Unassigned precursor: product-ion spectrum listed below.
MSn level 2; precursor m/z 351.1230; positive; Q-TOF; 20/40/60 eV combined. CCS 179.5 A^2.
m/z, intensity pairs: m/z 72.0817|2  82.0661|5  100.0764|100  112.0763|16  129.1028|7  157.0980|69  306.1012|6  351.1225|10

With [M+H]+ as the ion type, we get M = 351.1230 - 1.0073 = 350.1157.
102 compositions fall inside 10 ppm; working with C16H19ClN4O3 (+3.3 ppm; RDBE 9).
Peak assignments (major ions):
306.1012 C15H17ClN3O2+, loss of formamide (or NH3 + CO) (CH3NO)
157.0980 C7H13N2O2+, loss of C9H7ClN2O
129.1028 C6H13N2O+, loss of C10H7ClN2O2
112.0763 C6H10NO+, loss of C10H10ClN3O2
100.0764 C5H10NO+, loss of C11H10ClN3O2; methylene-morpholinium
82.0661 C5H8N+, loss of C11H12ClN3O3
Likely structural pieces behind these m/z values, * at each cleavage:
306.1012 *C1C(C)OCCN1CCc1nc(-c2cccc(Cl)c2)no1
157.0980 *CN1CCOC(C)C1C(N)=O
112.0763 *CN1CCOC(C)C1*
100.0764 *C1C(C)OCCN1*
Spectrum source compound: CC1OCCN(CCc2nc(-c3cccc(Cl)c3)no2)C1C(N)=O, C16H19ClN4O3.
